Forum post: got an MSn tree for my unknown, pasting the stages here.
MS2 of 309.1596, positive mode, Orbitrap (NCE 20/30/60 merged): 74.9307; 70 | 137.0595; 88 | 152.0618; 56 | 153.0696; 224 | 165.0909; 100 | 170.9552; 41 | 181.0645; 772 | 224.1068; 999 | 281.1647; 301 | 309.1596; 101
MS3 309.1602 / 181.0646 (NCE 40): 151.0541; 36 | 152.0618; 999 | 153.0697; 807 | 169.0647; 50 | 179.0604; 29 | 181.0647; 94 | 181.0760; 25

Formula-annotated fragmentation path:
C19H21N2O2+, minus C6H12N2O gives C13H9O+
1. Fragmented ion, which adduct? [M+H]+
2. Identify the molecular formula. C19H20N2O2
3. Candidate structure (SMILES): CCC1C(=O)NCCN1C(=O)c1ccc(-c2ccccc2)cc1
